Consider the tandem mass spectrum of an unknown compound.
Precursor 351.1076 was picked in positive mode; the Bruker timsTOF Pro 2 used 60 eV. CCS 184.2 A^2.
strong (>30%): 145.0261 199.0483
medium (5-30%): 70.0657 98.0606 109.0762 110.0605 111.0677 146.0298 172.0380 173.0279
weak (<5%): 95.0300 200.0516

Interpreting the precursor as [M+H]+ gives M = 351.1076 - 1.0073, i.e. 350.1003 Da.
105 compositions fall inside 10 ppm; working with C16H13F3N4O2 (+3.6 ppm; RDBE 11).
Major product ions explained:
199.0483 C9H6F3N2+, loss of C7H8N2O2
145.0261 C7H4F3+, loss of C9H10N4O2
109.0762 C6H9N2+, loss of C10H5F3N2O2
Here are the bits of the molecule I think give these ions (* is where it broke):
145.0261 *c1cccc(C(F)(F)F)c1
With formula C16H13F3N4O2, the structure that explains the spectrum is Cc1ncn(Cc2nc(-c3cccc(C(F)(F)F)c3)no2)c(=O)c1C.
